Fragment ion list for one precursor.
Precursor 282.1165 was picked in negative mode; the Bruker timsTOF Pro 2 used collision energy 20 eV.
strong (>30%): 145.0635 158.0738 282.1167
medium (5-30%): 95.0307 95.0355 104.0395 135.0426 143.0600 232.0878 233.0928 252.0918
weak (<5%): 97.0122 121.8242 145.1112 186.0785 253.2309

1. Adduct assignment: [M-H]-
2. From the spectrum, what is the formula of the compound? C15H14FN5
3. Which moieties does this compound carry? aniline nitrogen, benzene ring, aryl fluoride
4. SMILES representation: Cc1nnnn1-c1cccc(NCc2ccccc2F)c1
